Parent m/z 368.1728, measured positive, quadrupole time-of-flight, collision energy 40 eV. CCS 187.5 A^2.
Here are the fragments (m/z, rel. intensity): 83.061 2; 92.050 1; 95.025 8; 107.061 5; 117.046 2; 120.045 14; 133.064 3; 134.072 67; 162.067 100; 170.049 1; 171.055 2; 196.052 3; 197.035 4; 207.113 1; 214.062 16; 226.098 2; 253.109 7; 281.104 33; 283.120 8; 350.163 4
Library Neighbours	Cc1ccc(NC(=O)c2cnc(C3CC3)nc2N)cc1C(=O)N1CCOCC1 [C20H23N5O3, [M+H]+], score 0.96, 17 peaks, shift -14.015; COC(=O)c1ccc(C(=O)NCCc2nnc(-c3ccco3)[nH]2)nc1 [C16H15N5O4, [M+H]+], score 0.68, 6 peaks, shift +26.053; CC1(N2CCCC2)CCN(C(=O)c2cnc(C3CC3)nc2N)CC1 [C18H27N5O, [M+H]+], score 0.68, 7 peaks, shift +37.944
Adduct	[M+H]+
Neutral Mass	367.1644
Formula	C19H21N5O3
Neutral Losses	C4H9NO (morpholine) to 281.104
Smiles	Nc1nc(C2CC2)ncc1C(=O)Nc1cccc(C(=O)N2CCOCC2)c1
